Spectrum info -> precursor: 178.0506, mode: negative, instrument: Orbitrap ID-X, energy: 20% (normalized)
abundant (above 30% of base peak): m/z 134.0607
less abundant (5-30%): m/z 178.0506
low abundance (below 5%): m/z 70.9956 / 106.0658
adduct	[M-H]-
candidate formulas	C7H11F2NS (-0.8 ppm), C9H9NO3 (-2.0 ppm), C4H10ClN5O (+2.7 ppm)
formula	C9H9NO3
smiles	O=C(O)c1cc(C2CC2)[nH]c(=O)c1
